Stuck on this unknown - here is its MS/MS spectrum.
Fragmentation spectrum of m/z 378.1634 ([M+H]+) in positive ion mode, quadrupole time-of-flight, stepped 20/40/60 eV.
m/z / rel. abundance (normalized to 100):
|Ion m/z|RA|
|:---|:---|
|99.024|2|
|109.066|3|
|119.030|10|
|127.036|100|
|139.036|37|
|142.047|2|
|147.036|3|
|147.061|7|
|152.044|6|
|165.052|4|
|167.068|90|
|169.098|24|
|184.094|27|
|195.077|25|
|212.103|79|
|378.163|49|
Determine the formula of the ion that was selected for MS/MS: C19H22F2N3O3+
Predicted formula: C19H21F2N3O3
DBE: 10
Annotated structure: O=C(NCC1(c2ccc(F)cc2F)CC1)Nc1cc(C2CCOCC2)on1
